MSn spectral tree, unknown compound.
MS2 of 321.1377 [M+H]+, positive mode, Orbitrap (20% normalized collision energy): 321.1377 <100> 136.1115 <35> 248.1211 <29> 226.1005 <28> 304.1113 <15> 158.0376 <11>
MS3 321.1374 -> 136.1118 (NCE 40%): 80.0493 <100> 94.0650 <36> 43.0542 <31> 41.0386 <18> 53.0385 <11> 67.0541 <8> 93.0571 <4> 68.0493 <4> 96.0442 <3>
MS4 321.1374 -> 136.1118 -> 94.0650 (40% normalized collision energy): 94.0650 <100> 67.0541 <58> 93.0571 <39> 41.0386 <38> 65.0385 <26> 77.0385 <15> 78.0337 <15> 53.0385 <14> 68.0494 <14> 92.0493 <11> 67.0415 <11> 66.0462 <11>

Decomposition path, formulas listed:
C15H21N4O2S+ -(C6H7N3O2S)-> C9H14N+ -(C3H6)-> C6H8N+
{"formula": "C15H20N4O2S", "smiles": "CC(C)CC(C(=O)Nc1nc(CC(N)=O)cs1)n1cccc1"}
